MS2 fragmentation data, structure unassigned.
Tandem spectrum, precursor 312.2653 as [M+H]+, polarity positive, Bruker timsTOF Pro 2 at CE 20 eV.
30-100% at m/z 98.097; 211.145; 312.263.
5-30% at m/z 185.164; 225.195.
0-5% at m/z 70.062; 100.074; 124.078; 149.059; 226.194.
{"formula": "C17H33N3O2", "smiles": "CCC(CC)CNC(=O)N1CCC(CN2CCOCC2)CC1", "name": "N-(2-ethylbutyl)-4-[(morpholin-4-yl)methyl]piperidine-1-carboxamide"}
